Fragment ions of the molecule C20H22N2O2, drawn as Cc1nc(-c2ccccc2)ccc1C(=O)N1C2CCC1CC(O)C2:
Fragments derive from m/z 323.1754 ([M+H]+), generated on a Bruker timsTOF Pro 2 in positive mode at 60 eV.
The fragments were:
> 30 %: 141.0707 / 167.0738 [C12H9N+] / 168.0815 [C12H10N+] | 5–30 %: 115.0549 / 196.0763 [C13H10NO+] | ≤ 5 %: 104.0504 [C7H6N+] / 127.0550 / 128.0627 / 151.0551 [C12H7+] / 153.0578 [C11H7N+] / 166.0659 [C12H8N+]
Ion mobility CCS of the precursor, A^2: 183.6
